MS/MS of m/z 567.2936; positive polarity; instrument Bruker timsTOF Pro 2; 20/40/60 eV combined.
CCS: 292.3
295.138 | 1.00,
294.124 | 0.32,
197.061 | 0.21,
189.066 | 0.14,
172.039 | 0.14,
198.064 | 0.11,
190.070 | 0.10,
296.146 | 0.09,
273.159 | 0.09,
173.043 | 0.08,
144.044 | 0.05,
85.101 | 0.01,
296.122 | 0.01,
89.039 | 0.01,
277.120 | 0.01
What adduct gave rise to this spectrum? [2M+Na]+
Identify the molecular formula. C16H20N2O2
What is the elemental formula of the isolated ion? C32H40N4NaO4+
Annotated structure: CCC(C)(CC)NC(=O)c1cc2ccccc2c(=O)[nH]1
